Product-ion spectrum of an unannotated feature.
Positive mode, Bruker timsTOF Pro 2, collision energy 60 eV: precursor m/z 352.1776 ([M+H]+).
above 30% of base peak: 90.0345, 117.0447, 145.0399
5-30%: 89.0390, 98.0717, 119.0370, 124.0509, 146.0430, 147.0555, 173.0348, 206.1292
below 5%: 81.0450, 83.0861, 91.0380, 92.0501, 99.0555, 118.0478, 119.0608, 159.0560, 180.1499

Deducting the [M+H]+ adduct from the precursor gives 352.1776 - 1.0073 = 351.1703 Da.
Of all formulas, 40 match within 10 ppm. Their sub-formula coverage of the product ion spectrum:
C16H22FN5O3 -1.0 ppm, 100%
C19H21N5O2 +2.3 ppm, 98%
C16H25N5O2S -7.3 ppm, 98%
Coverage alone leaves C19H21N5O2 and C16H22FN5O3 tied. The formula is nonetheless C19H21N5O2 (+2.3 ppm, RDBE 12).
Fragment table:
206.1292 C11H16N3O+, loss of C8H6N2O
173.0348 C9H5N2O2+, loss of C10H17N3
147.0555 C8H7N2O+, loss of C11H15N3O
145.0399 C8H5N2O+, loss of C11H17N3O
124.0509 C5H6N3O+, loss of C14H16N2O
117.0447 C7H5N2+, loss of C12H17N3O2
98.0717 C4H8N3+, loss of C15H14N2O2
92.0501 C6H6N+, loss of C13H16N4O2
90.0345 C6H4N+, loss of C13H18N4O2
Fragment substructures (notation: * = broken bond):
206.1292 *C(=O)Nc1cc(C2CCCCC2)nn1C
173.0348 *C(=O)c1n[nH]c2ccccc2c1=O
147.0555 *c1n[nH]c2ccccc2c1=O
145.0399 *c1n[nH]c2ccccc2c1=O
Correct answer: Cn1nc(C2CCCCC2)cc1NC(=O)c1n[nH]c2ccccc2c1=O with formula C19H21N5O2
